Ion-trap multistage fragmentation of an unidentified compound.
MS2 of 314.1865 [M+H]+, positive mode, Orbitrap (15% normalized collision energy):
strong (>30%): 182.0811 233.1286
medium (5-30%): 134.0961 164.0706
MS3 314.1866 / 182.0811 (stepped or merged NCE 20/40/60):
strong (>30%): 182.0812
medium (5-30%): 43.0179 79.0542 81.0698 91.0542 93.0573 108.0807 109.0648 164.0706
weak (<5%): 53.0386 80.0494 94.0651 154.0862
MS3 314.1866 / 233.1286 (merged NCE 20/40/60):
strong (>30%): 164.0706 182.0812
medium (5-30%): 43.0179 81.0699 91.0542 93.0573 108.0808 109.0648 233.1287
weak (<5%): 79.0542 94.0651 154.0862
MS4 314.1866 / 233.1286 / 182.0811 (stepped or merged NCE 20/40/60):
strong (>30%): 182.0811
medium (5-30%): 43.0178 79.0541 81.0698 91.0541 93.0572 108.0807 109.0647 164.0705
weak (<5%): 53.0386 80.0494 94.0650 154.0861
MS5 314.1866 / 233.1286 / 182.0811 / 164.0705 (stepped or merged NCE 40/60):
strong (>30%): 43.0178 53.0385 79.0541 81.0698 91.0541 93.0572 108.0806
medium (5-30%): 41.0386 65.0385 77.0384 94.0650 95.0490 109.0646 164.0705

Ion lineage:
C18H24N3O2+, minus C5H7N gives C13H17N2O2+
- Empirical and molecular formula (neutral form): C18H23N3O2
- Annotated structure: CCc1[nH]c(=O)c(C(=O)N2CCCC2c2cccn2C)cc1C
